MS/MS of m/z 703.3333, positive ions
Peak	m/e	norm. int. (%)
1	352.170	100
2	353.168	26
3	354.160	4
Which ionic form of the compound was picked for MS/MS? [2M+H]+. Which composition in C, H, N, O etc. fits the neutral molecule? C17H25N3O3S. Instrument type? Bruker timsTOF Pro 2. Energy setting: 40 eV. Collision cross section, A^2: 261.0.
